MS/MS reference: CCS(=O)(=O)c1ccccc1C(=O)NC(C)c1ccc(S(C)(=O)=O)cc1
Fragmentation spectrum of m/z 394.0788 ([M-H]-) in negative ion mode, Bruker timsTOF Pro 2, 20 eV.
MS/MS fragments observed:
63.964 25 O2S-
93.002 26 C2H5O2S-
141.001 67 C6H5O2S-
155.017 78 C7H7O2S-
169.033 474 C8H9O2S-
195.012 123 C9H7O3S-
224.039 772 C10H10NO3S-
302.086 122 C16H16NO3S-
366.047 51 C16H16NO5S2-
394.079 999 C18H20NO5S2-
